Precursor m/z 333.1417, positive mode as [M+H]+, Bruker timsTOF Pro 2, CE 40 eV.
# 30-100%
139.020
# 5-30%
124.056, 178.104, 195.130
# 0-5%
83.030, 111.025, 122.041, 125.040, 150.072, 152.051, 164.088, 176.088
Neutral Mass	332.1336
Precursor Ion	C18H19F2N2O2+
Formula	C18H18F2N2O2
Groups	amide; phenol; aniline nitrogen; benzene ring; pyrrolidine; aryl fluoride
Smiles	O=C(NCC1CCN(c2ccccc2F)C1)c1ccc(O)cc1F
